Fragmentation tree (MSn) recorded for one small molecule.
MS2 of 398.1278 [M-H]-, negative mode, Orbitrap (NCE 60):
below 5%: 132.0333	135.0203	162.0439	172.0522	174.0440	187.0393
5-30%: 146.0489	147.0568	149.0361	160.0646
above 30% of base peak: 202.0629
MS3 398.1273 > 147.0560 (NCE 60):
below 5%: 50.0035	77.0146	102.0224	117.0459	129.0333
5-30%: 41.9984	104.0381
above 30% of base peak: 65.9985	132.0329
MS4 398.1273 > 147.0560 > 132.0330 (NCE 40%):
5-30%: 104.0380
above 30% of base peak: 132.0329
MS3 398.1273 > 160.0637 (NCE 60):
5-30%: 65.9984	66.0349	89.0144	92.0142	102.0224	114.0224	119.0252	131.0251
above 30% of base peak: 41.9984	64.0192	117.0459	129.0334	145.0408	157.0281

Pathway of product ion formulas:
C21H21ClN3O3- -(C13H14ClNO2)-> C8H7N2O- -(CH3)-> C7H4N2O-
Determine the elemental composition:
C21H22ClN3O3
SMILES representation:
Cn1c(=O)[nH]c2ccc(C(=O)NCC3(c4ccccc4Cl)CCOCC3)cc21
